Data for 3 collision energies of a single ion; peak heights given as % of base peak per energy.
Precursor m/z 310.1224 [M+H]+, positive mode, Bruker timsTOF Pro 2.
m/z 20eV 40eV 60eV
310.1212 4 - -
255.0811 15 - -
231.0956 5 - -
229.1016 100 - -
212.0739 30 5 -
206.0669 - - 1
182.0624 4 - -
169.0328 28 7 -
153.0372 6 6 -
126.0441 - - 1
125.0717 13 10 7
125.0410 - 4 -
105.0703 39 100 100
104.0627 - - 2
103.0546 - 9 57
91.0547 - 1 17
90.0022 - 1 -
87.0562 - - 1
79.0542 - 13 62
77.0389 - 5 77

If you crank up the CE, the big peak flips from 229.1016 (C10H17N2O2S+) to 105.0703 (C8H9+).
{"fragments": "255.0811 C11H15N2O3S+, 229.1016 C10H17N2O2S+, 212.0739 C10H14NO2S+, 169.0328 C8H9O2S+, 125.0717 C6H9N2O+, 105.0703 C8H9+, 103.0546 C8H7+, 91.0547 C7H7+", "formula": "C14H19N3O3S", "smiles": "C#CCNC(=O)NCCNS(=O)(=O)c1cc(C)ccc1C"}
